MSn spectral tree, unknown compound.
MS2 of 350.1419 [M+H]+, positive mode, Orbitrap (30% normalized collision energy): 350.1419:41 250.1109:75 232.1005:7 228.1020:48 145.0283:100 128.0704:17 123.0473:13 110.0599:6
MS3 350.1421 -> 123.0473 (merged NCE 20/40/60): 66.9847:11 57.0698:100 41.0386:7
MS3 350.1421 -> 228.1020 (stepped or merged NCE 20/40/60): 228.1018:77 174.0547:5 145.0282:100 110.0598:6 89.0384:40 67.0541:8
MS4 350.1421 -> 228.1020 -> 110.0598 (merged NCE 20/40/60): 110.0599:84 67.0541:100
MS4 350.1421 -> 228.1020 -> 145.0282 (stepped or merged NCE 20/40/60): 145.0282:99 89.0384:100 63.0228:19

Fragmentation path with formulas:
C18H24NO4S+ -(C14H13NO2)-> C4H11O2S+
C18H24NO4S+ -(C4H10O2S)-> C14H14NO2+ -(C8H6O)-> C6H8NO+
C18H24NO4S+ -(C4H10O2S)-> C14H14NO2+ -(C5H9N)-> C9H5O2+
Formula: C18H23NO4S
Smiles: CC(C)CS(=O)(=O)C1CCCN(C(=O)c2cc3ccccc3o2)C1
Name: 1-(1-benzofuran-2-carbonyl)-3-(2-methylpropanesulfonyl)piperidine
